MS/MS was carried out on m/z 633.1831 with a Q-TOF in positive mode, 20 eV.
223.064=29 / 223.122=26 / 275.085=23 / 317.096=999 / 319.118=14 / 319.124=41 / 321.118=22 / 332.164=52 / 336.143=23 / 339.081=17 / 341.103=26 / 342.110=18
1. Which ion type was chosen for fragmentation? [2M+H]+
2. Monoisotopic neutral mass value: 316.0882
3. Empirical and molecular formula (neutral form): C16H16N2O3S
